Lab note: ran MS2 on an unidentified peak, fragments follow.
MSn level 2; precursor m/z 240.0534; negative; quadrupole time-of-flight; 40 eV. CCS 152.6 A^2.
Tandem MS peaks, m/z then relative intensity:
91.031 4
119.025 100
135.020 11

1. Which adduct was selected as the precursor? [M-H]-
2. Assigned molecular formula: C11H7N5O2
3. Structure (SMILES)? Oc1ncccc1-c1nc(-c2cnccn2)no1
